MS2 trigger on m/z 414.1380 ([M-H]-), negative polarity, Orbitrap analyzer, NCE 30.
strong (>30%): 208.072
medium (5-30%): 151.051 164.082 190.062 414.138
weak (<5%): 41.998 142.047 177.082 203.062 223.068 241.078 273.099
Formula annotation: C20H19F2N5O3. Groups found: amide; aniline nitrogen; benzene ring; pyridine; pyrrolidine; pyrimidine; aryl fluoride. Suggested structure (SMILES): Cn1c(=O)c2cc(C(=O)NC3CCN(c4ccc(F)cc4F)C3)cnc2n(C)c1=O.
